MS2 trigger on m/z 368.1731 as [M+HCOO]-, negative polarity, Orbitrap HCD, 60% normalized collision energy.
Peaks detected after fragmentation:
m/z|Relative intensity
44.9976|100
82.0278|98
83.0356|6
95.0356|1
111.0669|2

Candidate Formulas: C18H21N5O (+0.9 ppm), C14H26FNO6 (+1.5 ppm), C10H25N7O3S (+2.9 ppm); 11 CHNOPSFCl formulas within 5 ppm
Formula: C18H21N5O
Smiles: CCOc1ccc(CNc2ccc(CNc3ncn[nH]3)cc2)cc1
Name: N-{4-[(4-ethoxybenzyl)amino]benzyl}-1H-1,2,4-triazol-5-amine
